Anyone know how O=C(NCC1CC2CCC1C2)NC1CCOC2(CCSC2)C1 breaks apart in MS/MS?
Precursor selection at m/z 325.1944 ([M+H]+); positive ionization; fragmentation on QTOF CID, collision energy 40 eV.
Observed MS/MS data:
# m/z	rel. int.	ion
93.0710	0.266	C7H9+
105.0708	0.521	C8H9+
109.1021	0.240	C8H13+
127.0584	0.203	C7H11S+
139.0580	0.255	C8H11S+
157.0690	0.266	C8H13OS+
169.1343	1.000	C9H17N2O+
174.0954	0.275	C8H16NOS+
